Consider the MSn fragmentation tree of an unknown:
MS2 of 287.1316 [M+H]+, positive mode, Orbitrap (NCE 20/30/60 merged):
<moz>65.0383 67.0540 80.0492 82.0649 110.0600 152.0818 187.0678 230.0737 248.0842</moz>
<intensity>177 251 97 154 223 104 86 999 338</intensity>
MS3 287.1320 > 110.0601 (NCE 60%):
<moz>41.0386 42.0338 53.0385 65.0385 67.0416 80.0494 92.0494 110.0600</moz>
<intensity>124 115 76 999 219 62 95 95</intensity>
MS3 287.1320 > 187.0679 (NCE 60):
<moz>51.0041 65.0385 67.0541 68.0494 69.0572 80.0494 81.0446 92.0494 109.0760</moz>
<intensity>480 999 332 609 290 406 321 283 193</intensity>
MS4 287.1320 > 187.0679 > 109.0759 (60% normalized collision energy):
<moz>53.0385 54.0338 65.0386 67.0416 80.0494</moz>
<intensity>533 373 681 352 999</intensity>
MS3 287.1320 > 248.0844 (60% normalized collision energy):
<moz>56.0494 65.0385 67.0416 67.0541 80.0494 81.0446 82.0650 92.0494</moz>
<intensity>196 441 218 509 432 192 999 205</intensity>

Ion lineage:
C12H17F2N4O2+ -(C6H9F2N3O)-> C6H8NO+
C12H17F2N4O2+ -(C4H8N2O)-> C8H9F2N2O+ -(C2F2O)-> C6H9N2+
C12H17F2N4O2+ -(FH6N)-> C12H11FN3O2+
Formula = C12H16F2N4O2
Smiles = O=C(NC1CC1)N1CCC(c2noc(C(F)F)n2)CC1
